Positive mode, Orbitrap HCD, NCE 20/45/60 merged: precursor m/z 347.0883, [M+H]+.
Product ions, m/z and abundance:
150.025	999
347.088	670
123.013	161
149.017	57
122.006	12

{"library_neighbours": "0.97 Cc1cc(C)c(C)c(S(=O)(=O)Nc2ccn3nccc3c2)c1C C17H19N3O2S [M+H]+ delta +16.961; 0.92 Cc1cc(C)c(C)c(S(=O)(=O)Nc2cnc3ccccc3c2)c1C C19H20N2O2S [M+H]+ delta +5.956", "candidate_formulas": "C17H18N2O2S2 (+0.2 ppm), C16H18Cl2F2N2 (-1.4 ppm), C10H16ClN8O2P (-3.5 ppm), C14H16F6OS (-4.6 ppm); 54 CHNOPSFCl formulas within 5 ppm", "formula": "C17H18N2O2S2", "precursor_ion": "C17H19N2O2S2+", "fragments": "150.025 C7H6N2S+; 149.017 C7H5N2S+", "smiles": "Cc1cc(C)c(C)c(S(=O)(=O)Nc2ccc3ncsc3c2)c1C"}
